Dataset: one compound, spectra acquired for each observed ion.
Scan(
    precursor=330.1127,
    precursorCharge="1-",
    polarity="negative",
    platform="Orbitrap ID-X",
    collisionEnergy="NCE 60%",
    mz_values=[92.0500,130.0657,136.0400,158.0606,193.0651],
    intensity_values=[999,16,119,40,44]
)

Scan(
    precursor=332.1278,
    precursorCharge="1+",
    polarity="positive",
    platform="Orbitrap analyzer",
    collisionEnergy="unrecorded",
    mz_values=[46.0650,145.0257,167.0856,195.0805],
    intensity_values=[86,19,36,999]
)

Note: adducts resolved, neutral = 331.1200 from 330.1127 as [M-H]-; 331.1205 from 332.1278 as [M+H]+.
Q: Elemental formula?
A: C21H17NO3
Q: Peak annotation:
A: from the [M+H]+ precursor, 195.0805 C14H11O+, 167.0856 C13H11+
Q: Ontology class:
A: Benzenoids > Benzene and substituted derivatives > Benzoic acids and derivatives
Q: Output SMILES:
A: c1cccc(NC(=O)C=C(C)c2ccc3ccccc3c2)c1C(=O)O
